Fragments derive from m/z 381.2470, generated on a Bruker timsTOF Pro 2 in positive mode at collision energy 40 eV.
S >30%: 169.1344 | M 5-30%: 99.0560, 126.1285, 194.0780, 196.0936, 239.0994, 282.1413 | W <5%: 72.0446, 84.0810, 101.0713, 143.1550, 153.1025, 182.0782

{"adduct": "[M+H]+", "formula": "C20H30F2N4O", "smiles": "c1(N2CCC(CNC(=O)NCCN3CCC(C)CC3)C2)ccc(F)c(F)c1"}
